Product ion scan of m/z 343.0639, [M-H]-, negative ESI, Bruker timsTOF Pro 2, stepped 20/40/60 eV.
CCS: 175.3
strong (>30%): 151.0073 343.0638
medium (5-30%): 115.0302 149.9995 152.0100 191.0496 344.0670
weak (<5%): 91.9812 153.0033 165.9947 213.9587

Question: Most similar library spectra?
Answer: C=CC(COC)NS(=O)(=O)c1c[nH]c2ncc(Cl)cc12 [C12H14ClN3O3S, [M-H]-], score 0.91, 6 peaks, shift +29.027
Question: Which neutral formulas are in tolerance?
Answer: C13H17ClN4O3S (+0.5 ppm), C14H10ClFN8 (+3.1 ppm), C15H17FO6S (-5.3 ppm), C11H14ClFN8S (-6.7 ppm); 115 CHNOPSFCl formulas within 10 ppm
Question: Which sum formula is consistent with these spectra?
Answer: C13H17ClN4O3S
Question: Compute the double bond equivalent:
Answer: 7
Question: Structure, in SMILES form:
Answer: CN1CCC(O)(CNS(=O)(=O)c2c[nH]c3ncc(Cl)cc23)C1
